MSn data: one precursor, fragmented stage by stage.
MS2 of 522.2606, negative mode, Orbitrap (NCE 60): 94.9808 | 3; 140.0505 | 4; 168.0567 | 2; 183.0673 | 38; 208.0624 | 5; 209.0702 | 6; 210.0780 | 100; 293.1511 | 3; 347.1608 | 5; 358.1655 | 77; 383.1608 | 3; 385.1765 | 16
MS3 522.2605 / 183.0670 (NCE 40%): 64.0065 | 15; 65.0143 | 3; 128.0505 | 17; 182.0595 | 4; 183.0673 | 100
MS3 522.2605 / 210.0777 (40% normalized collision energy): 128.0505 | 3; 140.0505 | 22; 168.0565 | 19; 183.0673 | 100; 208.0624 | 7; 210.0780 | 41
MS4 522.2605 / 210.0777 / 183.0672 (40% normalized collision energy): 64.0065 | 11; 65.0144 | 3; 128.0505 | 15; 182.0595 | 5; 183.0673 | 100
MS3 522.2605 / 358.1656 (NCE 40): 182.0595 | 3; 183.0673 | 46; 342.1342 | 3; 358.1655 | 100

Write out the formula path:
C30H32N7O2-, minus C20H25N3O2 gives C10H7N4-
C30H32N7O2-, minus C19H24N2O2 gives C11H8N5-, minus CHN gives C10H7N4-
Adduct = [M-H]-
Formula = C30H33N7O2
Name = Discontinued See A191400
Smiles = C=CC(=O)N1CCCC(n2nc(-c3cccc(C(=O)Nc4ccc(C(C)C)c(C)c4)c3)c3c(N)ncnc32)C1
